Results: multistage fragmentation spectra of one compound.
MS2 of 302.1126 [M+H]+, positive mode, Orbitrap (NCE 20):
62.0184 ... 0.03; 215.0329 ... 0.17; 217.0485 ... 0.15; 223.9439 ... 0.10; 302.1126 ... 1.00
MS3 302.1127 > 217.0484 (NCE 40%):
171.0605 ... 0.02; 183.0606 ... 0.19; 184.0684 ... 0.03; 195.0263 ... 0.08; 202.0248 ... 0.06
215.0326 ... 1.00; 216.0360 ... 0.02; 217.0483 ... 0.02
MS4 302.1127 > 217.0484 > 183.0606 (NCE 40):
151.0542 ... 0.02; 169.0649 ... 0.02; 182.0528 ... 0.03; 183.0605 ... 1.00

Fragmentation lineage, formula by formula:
C16H17FN3S+ -(C3H7N3)-> C13H10FS+ -(H2S)-> C13H8F+
Molecular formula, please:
C16H16FN3S
Structure, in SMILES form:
S(c1ccc(F)cc1)c1ccccc1CNC1=NCCN1
